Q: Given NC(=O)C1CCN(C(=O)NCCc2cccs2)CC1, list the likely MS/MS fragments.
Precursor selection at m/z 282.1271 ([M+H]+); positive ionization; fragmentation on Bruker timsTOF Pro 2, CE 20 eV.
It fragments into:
84.081|6
110.060|5
112.076|100
127.087|25
129.103|23
138.055|3
155.082|93
282.128|27
Collision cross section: 160.6
